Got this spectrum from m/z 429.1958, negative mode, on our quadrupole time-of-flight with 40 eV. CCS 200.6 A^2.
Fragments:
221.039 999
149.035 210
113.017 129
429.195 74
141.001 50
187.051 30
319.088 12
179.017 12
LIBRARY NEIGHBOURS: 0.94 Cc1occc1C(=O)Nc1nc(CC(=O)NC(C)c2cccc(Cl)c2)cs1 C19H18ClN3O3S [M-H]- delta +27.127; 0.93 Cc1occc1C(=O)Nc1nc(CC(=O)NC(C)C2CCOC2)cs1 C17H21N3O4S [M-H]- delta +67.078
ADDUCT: [M-H]-
CANDIDATE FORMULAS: C22H30N4O3S (-1.8 ppm), C14H29ClF2N8O3 (+2.7 ppm), C20H29F3N4OS (+3.9 ppm); 134 CHNOPSFCl formulas within 10 ppm
FORMULA: C22H30N4O3S
FRAGMENTS: 221.039 C10H9N2O2S-, 113.017 C4H5N2S-
SMILES: Cc1occc1C(=O)Nc1nc(CC(=O)NCCN2CC=C(C(C)(C)C)CC2)cs1
